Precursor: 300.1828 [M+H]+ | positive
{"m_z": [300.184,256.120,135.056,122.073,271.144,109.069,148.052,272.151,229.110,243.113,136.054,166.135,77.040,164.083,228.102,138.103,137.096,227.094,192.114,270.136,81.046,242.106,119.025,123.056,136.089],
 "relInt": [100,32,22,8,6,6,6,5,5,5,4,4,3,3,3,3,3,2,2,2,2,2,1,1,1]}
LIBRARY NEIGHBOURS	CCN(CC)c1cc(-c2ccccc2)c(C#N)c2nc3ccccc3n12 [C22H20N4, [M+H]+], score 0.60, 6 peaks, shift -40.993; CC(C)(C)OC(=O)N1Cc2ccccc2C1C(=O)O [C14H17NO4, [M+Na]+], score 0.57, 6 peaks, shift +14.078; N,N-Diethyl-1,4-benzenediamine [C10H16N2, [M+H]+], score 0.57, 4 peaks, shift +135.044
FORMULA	C16H21N5O
SMILES	C(=O)(Nc1ccc(N(CC)CC)nc1)c1cc(C2CC2)[nH]n1
INSTRUMENT	Bruker timsTOF Pro 2
COLLISION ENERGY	20/40/60 eV combined
CCS	180.8
